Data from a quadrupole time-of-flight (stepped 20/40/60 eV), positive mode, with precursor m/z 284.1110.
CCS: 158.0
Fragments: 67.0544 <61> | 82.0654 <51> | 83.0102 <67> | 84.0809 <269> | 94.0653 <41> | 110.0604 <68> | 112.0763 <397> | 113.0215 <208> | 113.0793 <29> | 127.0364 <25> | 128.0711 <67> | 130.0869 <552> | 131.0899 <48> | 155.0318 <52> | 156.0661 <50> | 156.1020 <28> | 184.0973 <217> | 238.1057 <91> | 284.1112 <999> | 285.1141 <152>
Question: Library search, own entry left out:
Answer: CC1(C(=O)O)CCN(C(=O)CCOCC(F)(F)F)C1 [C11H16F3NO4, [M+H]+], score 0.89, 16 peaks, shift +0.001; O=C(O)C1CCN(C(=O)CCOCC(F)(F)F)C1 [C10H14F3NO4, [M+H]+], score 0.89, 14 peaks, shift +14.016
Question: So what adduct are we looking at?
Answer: [M+H]+
Question: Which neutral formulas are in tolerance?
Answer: C11H16F3NO4 (+2.1 ppm), C9H13N7O4 (+2.9 ppm), C8H18ClN5O4 (-3.6 ppm); 23 CHNOPSFCl formulas within 10 ppm
Question: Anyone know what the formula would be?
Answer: C11H16F3NO4
Question: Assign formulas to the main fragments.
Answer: 238.1057 C10H15F3NO2+, 184.0973 C9H14NO3+, 130.0869 C6H12NO2+, 128.0711 C6H10NO2+, 113.0215 C3H4F3O+, 112.0763 C6H10NO+, 110.0604 C6H8NO+, 84.0809 C5H10N+
Question: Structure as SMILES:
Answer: O=C(O)C1CCN(C(=O)CCOCC(F)(F)F)CC1
